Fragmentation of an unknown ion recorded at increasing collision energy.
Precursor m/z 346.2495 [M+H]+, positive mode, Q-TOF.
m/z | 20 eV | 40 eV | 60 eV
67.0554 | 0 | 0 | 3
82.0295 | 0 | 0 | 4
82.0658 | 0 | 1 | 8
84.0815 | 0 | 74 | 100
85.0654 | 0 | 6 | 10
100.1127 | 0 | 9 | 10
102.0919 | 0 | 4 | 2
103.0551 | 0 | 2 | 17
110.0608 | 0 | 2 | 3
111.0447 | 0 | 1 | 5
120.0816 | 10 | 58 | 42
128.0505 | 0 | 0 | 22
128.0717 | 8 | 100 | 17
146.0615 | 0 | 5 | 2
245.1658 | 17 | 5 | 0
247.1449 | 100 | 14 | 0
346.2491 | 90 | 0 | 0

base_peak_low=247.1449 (C14H19N2O2+); base_peak_high=84.0815 (C5H10N+)
What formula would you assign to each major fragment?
247.1449 C14H19N2O2+; 245.1658 C15H21N2O+; 128.0717 C6H10NO2+; 128.0505 C9H6N+; 120.0816 C8H10N+; 103.0551 C8H7+; 100.1127 C6H14N+; 85.0654 C5H9O+
What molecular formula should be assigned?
C20H31N3O2
What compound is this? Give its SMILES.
CC1CCN(C(CNC(=O)N2CCCC(O)C2)c2ccccc2)CC1
Exam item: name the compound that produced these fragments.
3-hydroxy-N-[2-(4-methylpiperidin-1-yl)-2-phenylethyl]piperidine-1-carboxamide
